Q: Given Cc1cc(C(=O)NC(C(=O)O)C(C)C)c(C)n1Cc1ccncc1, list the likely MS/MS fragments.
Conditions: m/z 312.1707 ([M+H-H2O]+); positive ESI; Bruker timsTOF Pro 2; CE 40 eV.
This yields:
mass;RA (%)
109.041;63
132.082;44
173.072;44
184.113;35
201.066;52
212.082;67
238.099;45
242.093;100
Ion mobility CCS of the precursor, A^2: 174.5
